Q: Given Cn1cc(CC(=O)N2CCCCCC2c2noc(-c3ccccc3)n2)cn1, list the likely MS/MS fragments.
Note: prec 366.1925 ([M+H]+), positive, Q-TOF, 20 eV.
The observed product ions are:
BEGIN PEAKS
244.1453, 100 [C14H18N3O+];
98.0971, 93 [C6H12N+];
366.1934, 76 [C20H24N5O2+];
220.1454, 41 [C12H18N3O+];
95.0607, 6 [C5H7N2+];
105.0341, 3 [C7H5O+];
284.1395, 2 [C16H18N3O2+]
END PEAKS
CCS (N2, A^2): 198.5
